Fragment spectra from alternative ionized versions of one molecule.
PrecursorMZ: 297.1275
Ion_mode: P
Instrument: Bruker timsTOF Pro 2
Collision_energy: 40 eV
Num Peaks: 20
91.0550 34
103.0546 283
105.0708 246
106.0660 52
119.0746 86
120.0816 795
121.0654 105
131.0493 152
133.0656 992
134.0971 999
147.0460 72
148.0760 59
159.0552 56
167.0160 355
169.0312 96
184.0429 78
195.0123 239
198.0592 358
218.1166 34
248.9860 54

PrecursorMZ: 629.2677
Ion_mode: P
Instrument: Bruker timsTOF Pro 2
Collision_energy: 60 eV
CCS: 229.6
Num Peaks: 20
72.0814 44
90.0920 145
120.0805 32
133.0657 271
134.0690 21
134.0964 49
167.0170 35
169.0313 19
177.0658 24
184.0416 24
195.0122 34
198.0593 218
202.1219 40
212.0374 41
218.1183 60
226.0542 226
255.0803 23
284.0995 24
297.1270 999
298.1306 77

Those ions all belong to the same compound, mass 314.1308 from 297.1275 as [M+H-H2O]+; 314.1302 from 629.2677 as [2M+H]+.
{"formula": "C14H22N2O4S", "fragments": "from the [M+H-H2O]+ precursor, 198.0592 C9H12NO2S+; 167.0160 C8H7O2S+; 134.0971 C9H12N+; 133.0656 C9H9O+; 120.0816 C8H10N+", "smiles": "CNS(=O)(=O)c1ccc(CCC(=O)NCC(C)CO)cc1"}
